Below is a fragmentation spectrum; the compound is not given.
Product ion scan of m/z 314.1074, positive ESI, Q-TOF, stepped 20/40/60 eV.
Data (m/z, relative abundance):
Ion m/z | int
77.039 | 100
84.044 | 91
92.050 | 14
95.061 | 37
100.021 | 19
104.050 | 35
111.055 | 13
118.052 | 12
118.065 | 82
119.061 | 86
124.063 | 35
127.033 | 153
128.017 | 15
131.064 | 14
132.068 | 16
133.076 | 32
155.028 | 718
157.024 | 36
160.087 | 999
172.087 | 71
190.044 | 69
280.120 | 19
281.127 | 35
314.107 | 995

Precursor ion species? [M+H]+. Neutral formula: C15H15N5OS. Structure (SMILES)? Cc1cc(O)nc(CSc2nnc(-c3ccccc3)n2C)n1. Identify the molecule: 6-methyl-2-{[(4-methyl-5-phenyl-4H-1,2,4-triazol-3-yl)sulfanyl]methyl}pyrimidin-4-ol.
